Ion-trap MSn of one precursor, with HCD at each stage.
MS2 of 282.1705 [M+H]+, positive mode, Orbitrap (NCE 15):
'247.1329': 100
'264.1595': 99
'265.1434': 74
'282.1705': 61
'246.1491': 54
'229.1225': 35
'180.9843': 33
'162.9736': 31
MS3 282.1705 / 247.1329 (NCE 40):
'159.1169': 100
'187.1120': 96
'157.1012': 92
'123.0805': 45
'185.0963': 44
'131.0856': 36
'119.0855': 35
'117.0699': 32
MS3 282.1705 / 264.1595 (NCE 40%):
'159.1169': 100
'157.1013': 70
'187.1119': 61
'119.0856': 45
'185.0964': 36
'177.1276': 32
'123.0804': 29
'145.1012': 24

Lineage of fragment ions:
C15H24NO4+, minus H5NO gives C15H19O3+
C15H24NO4+, minus H2O gives C15H22NO3+
Q: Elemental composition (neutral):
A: C15H23NO4
Q: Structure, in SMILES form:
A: C1(C)CC(C)CC(=CCC(CC(N)=O)CC(=O)O)C1=O
Q: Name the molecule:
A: Secocycloheximide A
